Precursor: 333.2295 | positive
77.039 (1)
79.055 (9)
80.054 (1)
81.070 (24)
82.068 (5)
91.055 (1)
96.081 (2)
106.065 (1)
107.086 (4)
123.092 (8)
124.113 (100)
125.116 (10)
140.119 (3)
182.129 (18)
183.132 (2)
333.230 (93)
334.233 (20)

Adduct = [M+H]+
Candidate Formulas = C18H28N4O2 (+3.0 ppm), C13H29ClN8 (+5.6 ppm), C11H25FN10O (+7.6 ppm); 14 CHNOPSFCl formulas within 10 ppm
Formula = C18H28N4O2
Fragments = 182.129 C9H16N3O+, 124.113 C8H14N+, 81.070 C6H9+
Smiles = C1CCC2NC(C(=O)N3CCCC(Cc4noc(C)n4)C3)CC2C1
Instrument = Bruker timsTOF Pro 2
Collision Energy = stepped 20/40/60 eV
Ccs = 179.3
